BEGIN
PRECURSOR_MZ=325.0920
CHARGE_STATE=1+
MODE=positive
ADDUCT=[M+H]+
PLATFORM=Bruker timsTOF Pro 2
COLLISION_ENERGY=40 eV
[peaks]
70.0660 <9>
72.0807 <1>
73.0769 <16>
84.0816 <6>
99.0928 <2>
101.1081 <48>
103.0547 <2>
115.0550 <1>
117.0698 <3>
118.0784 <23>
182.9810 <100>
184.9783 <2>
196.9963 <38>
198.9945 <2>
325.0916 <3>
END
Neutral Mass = 324.0837
Precursor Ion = C15H22BrN2O+
Fragments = 196.9963 C9H10Br+, 182.9810 C8H8Br+, 118.0784 C9H10+, 101.1081 C5H13N2+, 73.0769 C3H9N2+
Diagnostic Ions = 70.0660 = pyrrolinium (proline/pyrrolidine immonium)
Formula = C15H21BrN2O
Rdbe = 6
Groups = amide; secondary amine; benzene ring; pyrrolidine; aryl bromide
Smiles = Cc1cc(CCC(=O)N(C)C2CCNC2)ccc1Br
